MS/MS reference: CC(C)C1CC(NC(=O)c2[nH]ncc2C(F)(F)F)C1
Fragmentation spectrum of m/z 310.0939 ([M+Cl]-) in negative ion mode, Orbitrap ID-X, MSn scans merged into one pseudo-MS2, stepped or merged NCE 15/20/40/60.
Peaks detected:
(274.1171,100) [C12H15F3N3O-],(135.0175,90) [C4H2F3N2-],(88.0003,69),(108.0065,46),(138.0107,14) [C5HFN3O-],(254.1109,2) [C12H14F2N3O-]
